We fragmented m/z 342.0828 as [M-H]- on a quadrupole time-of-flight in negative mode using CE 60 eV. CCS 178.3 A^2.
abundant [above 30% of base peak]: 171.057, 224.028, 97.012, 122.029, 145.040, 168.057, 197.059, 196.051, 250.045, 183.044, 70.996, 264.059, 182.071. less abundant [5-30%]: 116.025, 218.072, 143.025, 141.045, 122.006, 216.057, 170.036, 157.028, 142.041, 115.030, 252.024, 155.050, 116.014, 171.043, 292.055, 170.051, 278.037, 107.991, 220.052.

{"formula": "C16H14FN5OS", "fragments": "168.057 C10H6N3-, 122.006 C6H4NS-, 116.014 C7H2NO-, 107.991 C5H2NS-, 97.012 C5H5S-", "smiles": "Cc1ccsc1C(=O)Nc1cc(-n2nnnc2C2CC2)ccc1F", "name": "N-[5-(5-cyclopropyl-1H-1,2,3,4-tetrazol-1-yl)-2-fluorophenyl]-3-methylthiophene-2-carboxamide"}
